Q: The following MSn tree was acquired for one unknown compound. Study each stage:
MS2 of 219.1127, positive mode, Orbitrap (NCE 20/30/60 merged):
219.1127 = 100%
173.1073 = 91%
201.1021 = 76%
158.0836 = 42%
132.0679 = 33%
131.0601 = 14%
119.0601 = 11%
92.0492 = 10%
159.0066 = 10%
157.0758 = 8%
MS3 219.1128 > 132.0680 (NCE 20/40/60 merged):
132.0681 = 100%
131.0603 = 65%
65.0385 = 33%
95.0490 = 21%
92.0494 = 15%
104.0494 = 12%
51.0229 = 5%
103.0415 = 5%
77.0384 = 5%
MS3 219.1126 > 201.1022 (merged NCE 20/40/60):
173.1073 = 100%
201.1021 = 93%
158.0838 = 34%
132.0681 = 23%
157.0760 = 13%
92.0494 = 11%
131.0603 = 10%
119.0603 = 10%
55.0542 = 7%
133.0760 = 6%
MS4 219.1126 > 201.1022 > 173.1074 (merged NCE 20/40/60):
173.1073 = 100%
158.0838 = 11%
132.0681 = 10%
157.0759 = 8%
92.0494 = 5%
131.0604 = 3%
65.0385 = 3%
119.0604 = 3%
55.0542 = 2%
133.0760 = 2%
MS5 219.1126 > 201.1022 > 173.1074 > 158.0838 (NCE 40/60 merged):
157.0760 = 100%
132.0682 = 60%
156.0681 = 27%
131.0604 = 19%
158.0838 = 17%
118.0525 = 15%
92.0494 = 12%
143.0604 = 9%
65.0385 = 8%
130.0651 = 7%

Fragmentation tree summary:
C12H15N2O2+ -(C4H7O2)-> C8H8N2+
C12H15N2O2+ -(H2O)-> C12H13N2O+ -(CO)-> C11H13N2+ -(CH3)-> C10H10N2+
Ionized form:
[M+H]+
What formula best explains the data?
C12H14N2O2
Can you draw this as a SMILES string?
CC(C)(Cc1nc2ccccc2[nH]1)C(=O)O
